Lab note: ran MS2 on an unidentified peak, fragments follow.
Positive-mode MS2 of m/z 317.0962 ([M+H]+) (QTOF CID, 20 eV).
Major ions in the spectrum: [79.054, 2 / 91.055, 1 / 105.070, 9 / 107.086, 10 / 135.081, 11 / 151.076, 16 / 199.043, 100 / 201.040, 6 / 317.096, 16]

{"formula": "C16H16N2O3S", "smiles": "c1nc2ccccc2n1S(=O)(=O)c1cc(C)c(C)cc1OC"}
